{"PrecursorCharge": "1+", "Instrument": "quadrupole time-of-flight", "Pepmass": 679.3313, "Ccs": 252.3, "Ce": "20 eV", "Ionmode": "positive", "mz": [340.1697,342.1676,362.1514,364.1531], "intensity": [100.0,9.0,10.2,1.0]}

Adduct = [2M+H]+
Neutral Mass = 339.1617
Formula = C16H25N3O3S
